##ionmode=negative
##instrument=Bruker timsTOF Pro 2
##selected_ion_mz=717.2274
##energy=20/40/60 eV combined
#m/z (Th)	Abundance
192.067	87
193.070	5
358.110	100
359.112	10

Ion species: [2M-H]-. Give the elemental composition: C19H18FNO5. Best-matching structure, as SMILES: O=C(NCC(C(=O)O)c1ccc(F)cc1)c1cccc2c1OCCCO2.
